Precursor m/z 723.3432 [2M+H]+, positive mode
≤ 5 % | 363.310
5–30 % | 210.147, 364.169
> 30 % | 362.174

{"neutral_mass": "361.1669", "formula": "C18H24ClN5O", "fragments": "362.174 C18H25ClN5O+", "groups": "amide, secondary amine, benzene ring, piperidine, aryl chloride", "smiles": "Cc1c(C(=O)NC(C)(C)c2cccc(Cl)c2)nnn1C1CCNCC1", "instrument": "Bruker timsTOF Pro 2", "collision_energy": "20 eV", "ccs": "278.2"}
